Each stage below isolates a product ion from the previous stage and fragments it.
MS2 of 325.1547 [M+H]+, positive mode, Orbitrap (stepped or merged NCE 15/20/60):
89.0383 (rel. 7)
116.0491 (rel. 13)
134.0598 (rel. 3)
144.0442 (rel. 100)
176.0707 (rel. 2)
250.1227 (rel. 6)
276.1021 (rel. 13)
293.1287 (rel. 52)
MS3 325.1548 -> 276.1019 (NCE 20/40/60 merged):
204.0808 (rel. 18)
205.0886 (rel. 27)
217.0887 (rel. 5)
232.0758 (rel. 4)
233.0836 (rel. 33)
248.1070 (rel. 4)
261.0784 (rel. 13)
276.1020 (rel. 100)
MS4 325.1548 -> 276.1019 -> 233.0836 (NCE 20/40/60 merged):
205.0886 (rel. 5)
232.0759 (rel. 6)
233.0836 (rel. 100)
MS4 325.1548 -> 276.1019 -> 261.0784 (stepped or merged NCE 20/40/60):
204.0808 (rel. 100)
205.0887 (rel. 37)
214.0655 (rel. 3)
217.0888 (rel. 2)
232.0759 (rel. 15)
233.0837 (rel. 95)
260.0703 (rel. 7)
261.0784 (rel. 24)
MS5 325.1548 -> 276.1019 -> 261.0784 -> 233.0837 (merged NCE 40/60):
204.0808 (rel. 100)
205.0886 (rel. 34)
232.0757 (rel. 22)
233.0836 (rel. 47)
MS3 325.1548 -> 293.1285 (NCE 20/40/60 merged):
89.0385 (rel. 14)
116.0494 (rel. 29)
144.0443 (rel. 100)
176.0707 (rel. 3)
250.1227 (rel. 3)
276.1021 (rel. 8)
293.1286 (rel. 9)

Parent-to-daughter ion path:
C19H21N2O3+ -(CH7NO)-> C18H14NO2+ -(C2H3O)-> C16H11NO+
C19H21N2O3+ -(CH7NO)-> C18H14NO2+ -(CH3)-> C17H11NO2+ -(CO)-> C16H11NO+
C19H21N2O3+ -(CH4O)-> C18H17N2O2+
Formula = C19H20N2O3
Smiles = COc1cccc(C(CNC(=O)c2cc3ccccc3[nH]2)OC)c1
